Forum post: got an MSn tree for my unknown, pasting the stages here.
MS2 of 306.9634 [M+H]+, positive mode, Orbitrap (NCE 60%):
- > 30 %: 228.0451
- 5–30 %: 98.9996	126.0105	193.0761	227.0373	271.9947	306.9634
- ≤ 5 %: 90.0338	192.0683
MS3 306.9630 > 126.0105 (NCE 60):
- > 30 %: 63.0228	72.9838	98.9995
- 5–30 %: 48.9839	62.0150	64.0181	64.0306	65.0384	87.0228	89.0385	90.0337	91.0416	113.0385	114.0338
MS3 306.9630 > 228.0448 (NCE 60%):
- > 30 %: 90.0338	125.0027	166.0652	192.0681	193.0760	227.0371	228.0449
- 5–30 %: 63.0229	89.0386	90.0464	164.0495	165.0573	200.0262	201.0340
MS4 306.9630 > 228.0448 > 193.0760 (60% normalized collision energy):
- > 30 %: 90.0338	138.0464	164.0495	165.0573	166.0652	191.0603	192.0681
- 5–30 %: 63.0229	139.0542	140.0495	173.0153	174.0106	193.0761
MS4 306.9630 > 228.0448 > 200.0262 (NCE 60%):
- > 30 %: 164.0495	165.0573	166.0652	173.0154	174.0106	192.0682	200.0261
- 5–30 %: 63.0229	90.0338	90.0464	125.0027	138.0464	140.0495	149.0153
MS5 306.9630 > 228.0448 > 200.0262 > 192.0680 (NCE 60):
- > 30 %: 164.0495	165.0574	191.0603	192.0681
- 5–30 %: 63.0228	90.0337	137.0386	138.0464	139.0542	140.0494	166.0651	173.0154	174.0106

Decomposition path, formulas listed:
C13H9BrClN2+ -(Br)-> C13H9ClN2+ -(Cl)-> C13H9N2+
C13H9BrClN2+ -(Br)-> C13H9ClN2+ -(CH2N)-> C12H7ClN+
FORMULA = C13H8BrClN2
SMILES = c1cc2nc(-c3cccc(Br)c3)[nH]c2cc1Cl
